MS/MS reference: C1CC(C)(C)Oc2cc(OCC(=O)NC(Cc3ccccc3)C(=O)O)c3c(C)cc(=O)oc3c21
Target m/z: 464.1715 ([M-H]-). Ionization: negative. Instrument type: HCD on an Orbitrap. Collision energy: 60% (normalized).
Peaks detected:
> ion 203.034: 100
> ion 259.096: 23
